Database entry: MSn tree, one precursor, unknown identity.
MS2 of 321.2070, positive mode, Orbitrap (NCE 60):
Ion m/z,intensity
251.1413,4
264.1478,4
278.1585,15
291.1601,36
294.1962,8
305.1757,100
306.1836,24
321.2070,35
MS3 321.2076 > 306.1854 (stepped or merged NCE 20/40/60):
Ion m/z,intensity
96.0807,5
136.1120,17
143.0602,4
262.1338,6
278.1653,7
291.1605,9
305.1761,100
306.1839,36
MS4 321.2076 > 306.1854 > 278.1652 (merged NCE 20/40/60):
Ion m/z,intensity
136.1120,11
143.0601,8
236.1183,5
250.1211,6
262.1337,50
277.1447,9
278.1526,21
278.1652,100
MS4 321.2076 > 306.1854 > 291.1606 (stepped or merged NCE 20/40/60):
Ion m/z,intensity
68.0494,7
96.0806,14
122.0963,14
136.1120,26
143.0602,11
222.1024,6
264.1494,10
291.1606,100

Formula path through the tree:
C20H25N4+ -(CH3)-> C19H22N4+ -(CH2N)-> C18H20N3+
C20H25N4+ -(CH3)-> C19H22N4+ -(CH3)-> C18H19N4+
What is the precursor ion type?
[M+H]+
Assigned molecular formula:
C20H24N4
Putative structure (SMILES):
CC(C)(C)c1cc(N2CCCC2)n2ncc(-c3ccccc3)c2n1
